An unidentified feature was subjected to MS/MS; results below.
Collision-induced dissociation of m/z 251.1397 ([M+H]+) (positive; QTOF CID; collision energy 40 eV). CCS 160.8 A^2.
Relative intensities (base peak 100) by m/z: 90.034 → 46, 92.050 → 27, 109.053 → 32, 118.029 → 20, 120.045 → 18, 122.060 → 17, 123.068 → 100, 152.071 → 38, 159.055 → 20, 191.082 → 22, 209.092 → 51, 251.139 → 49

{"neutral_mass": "250.1317", "precursor_ion": "C13H19N2O3+", "fragments": "209.092 C10H13N2O3+, 123.068 C7H9NO+, 90.034 C6H4N+", "formula": "C13H18N2O3", "rdbe": "6", "groups": "amide; alcohol; methoxy; pyridine; pyrrolidine", "smiles": "COc1cc(C(=O)N2CC(O)CC2C)cc(C)n1", "name": "1-(2-methoxy-6-methylpyridine-4-carbonyl)-5-methylpyrrolidin-3-ol"}
